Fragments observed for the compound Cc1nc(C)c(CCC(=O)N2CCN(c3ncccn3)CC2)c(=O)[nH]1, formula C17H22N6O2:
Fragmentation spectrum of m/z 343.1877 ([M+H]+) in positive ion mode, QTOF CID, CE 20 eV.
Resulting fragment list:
big peaks [over 30%]:
165.1142 179.0826
mid-size peaks [5 to 30%]:
137.0717 343.1891
small peaks [up to 5%]:
122.0723 151.0876
Collision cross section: 186.4
